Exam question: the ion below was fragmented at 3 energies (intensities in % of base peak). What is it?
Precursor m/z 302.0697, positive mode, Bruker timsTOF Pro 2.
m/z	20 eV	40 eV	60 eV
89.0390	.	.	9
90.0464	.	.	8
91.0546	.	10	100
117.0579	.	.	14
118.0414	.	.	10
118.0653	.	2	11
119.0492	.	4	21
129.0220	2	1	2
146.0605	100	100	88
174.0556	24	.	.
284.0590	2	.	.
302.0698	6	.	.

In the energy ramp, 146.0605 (C9H8NO+) starts as the base peak and 91.0546 (C7H7+) ends as it.
ADDUCT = [M+H]+
FRAGMENTS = 174.0556 C10H8NO2+; 146.0605 C9H8NO+; 119.0492 C8H7O+; 118.0653 C8H8N+; 117.0579 C8H7N+; 91.0546 C7H7+
FORMULA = C15H12ClN3O2
SMILES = O=C(CN1Cc2ccccc2C1=O)Nc1ccc(Cl)cn1
